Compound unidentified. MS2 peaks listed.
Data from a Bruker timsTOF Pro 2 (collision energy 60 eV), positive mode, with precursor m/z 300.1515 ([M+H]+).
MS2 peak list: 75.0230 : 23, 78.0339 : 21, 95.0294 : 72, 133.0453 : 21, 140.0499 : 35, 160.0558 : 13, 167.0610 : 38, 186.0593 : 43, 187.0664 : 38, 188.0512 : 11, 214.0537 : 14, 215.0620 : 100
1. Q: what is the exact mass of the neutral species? 299.1434
2. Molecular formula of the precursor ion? C17H19FN3O+
3. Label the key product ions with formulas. 215.0620 C12H8FN2O+; 186.0593 C11H7FN2+; 95.0294 C6H4F+
4. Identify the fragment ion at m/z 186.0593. C11H7FN2+
5. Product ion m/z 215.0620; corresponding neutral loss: C5H11N
6. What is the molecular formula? C17H18FN3O
7. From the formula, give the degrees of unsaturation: 10
8. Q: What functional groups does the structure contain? amide, aniline nitrogen, benzene ring, pyridine, aryl fluoride
9. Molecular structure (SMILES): CC1(C)CCN1C(=O)c1cccnc1Nc1cccc(F)c1
